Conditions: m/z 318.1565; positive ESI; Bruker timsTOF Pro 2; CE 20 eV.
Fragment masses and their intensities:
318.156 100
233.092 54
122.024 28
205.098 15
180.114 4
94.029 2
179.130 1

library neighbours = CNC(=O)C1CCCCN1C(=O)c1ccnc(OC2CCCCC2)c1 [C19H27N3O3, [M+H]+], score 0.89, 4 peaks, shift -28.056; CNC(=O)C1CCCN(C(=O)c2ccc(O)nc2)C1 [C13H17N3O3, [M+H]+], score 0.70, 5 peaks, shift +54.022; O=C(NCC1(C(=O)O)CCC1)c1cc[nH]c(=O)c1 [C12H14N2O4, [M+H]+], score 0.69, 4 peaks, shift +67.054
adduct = [M+H]+
candidate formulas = C15H19N5O3 (+1.4 ppm), C11H24FNO8 (+2.0 ppm), C15H27NO2S2 (+2.8 ppm), C15H22ClF2N3 (+6.9 ppm); 31 CHNOPSFCl formulas within 10 ppm
formula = C15H19N5O3
fragments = 205.098 C11H13N2O2+; 180.114 C9H14N3O+; 122.024 C6H4NO2+
smiles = CN(C)c1noc(C2CCCN(C(=O)c3cncc(O)c3)C2)n1
